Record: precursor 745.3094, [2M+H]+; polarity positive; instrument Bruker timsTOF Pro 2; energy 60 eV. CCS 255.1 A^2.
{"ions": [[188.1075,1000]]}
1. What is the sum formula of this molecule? C20H24N2O3S
2. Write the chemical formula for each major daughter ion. 188.1075 C12H14NO+
3. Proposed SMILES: Cc1ccc(C)c(S(=O)(=O)NC(CN2CCCC2=O)c2ccccc2)c1
